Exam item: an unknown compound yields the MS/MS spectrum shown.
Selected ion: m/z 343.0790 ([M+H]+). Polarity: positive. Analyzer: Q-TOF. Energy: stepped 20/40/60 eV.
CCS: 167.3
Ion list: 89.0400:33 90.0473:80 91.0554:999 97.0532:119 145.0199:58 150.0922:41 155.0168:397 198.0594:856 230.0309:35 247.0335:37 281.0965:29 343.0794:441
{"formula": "C14H18N2O4S2", "smiles": "Cc1cc(CS(=O)Cc2cccc(S(=O)(=O)N(C)C)c2)no1", "name": "N,N-dimethyl-3-{[(5-methyl-1,2-oxazol-3-yl)methanesulfinyl]methyl}benzene-1-sulfonamide"}
